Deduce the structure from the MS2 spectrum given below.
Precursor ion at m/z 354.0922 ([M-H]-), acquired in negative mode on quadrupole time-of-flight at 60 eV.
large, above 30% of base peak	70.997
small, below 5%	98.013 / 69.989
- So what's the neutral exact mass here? 355.0991
- Give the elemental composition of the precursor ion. C18H16N3O3S-
- So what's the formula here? C18H17N3O3S
- Assigned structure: c1coc(CNC(=O)CNC(=O)c2sc(-c3ccccc3)nc2C)c1
